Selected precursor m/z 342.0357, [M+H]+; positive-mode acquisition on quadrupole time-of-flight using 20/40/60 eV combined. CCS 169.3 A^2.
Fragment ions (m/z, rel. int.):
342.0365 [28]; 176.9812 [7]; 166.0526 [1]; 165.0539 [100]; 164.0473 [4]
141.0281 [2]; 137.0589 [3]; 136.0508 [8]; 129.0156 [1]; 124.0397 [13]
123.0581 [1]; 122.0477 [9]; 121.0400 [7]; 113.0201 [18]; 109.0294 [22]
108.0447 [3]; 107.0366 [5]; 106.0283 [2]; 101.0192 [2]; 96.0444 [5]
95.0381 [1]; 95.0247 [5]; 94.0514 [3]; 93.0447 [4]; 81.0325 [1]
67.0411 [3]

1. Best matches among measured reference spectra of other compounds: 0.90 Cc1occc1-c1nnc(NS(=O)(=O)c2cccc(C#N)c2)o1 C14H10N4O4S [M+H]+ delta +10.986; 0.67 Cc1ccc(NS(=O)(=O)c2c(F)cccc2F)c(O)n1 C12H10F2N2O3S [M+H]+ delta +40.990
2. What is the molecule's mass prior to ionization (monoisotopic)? 341.0282
3. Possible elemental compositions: C13H9F2N3O4S (+0.7 ppm), C13H7ClF3N5O (-2.0 ppm), C10H8ClN7O5 (+2.6 ppm), C14H2F3N7O (+3.3 ppm), C10H7F4N3O6 (+3.9 ppm); 117 CHNOPSFCl formulas within 10 ppm
4. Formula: C13H9F2N3O4S
5. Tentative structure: c1c(F)ccc(F)c1S(=O)(=O)Nc1nnc(-c2ccoc2C)o1
6. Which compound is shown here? 2,5-difluoro-N-[5-(2-methylfuran-3-yl)-1,3,4-oxadiazol-2-yl]benzene-1-sulfonamide
